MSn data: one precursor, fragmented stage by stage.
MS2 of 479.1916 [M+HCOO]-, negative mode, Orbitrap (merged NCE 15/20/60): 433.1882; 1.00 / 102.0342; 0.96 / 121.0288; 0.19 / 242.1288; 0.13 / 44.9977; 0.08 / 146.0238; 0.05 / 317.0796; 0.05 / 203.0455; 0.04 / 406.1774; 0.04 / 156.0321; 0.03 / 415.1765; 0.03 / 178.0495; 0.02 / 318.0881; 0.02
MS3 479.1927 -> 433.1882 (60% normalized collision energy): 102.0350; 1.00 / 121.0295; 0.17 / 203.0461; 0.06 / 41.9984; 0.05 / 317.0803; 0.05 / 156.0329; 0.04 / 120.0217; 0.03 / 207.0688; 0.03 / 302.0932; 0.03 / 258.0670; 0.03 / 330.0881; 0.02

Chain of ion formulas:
C25H27N4O6- -(CH2O2)-> C24H25N4O4-
FORMULA: C24H26N4O4
SMILES: COC(=O)c1ccc(C(=O)NCc2nn(CCN3CCCC3)c(=O)c3ccccc23)cc1
